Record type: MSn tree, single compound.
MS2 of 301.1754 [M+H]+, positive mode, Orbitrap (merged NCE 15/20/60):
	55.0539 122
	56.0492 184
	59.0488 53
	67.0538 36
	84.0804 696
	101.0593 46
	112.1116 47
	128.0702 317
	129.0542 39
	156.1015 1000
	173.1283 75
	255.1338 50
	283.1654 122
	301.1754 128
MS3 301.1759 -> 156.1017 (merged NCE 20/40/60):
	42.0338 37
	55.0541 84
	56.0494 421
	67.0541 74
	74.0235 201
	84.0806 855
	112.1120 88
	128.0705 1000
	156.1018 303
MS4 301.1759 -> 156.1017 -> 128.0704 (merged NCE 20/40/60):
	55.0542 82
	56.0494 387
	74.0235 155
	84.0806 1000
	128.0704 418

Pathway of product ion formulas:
C14H25N2O5+ -(C6H11NO3)-> C8H14NO2+ -(C2H4)-> C6H10NO2+
1. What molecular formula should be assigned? C14H24N2O5
2. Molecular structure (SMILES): CCOC(=O)N1CCC(NC(=O)CC(C)CC(=O)O)CC1
